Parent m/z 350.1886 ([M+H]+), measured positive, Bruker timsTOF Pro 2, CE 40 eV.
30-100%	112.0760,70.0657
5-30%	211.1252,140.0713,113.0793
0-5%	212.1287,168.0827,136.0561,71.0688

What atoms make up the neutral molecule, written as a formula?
C18H24FN3O3
Any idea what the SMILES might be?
COc1cc(F)ccc1N1CCN(C(=O)C2CCCN2C(C)=O)CC1
